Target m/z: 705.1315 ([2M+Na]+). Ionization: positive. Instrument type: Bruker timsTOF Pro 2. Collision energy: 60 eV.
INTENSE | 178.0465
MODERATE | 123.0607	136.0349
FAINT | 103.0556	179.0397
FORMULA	C13H15F4NO3S
FRAGMENTS	136.0349 C3H6F3NNa+, 123.0607 C8H8F+
GROUPS	amide, sulfone, benzene ring, trifluoromethyl, aryl fluoride
SMILES	CC(c1ccc(F)cc1)S(=O)(=O)CC(=O)N(C)CC(F)(F)F
